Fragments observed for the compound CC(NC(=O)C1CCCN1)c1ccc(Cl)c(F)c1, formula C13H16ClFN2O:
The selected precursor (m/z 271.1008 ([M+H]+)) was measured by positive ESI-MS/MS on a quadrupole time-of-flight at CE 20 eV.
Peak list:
70.0655, 100; 157.0222, 48; 115.0871, 35; 271.1019, 35
